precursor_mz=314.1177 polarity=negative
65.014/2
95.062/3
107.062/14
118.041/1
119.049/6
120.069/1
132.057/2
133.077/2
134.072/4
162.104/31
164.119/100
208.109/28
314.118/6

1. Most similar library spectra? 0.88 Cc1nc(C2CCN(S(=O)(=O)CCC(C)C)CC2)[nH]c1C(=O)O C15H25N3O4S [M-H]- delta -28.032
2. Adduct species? [M-H]-
3. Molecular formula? C13H21N3O4S
4. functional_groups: carboxylic acid; sulfonamide; piperidine; imidazole
5. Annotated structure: CCCS(=O)(=O)N1CCCC(c2nc(C(=O)O)c(C)[nH]2)C1
6. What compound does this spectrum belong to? 4-methyl-2-[1-(propane-1-sulfonyl)piperidin-3-yl]-1H-imidazole-5-carboxylic acid
7. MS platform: Orbitrap ID-X, MSn scans merged into one pseudo-MS2
8. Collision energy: stepped or merged NCE 20/30/40/60
